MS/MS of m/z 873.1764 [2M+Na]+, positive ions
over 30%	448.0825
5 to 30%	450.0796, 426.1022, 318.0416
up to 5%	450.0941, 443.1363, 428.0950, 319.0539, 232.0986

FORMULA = C22H19NO6S
GROUPS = lactam; sulfone; methoxy; benzene ring
SMILES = COc1ccc(C2c3c(oc4ccccc4c3=O)C(=O)N2C2CCS(=O)(=O)C2)cc1
INSTRUMENT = Bruker timsTOF Pro 2
COLLISION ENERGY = 20/40/60 eV combined
CCS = 273.9
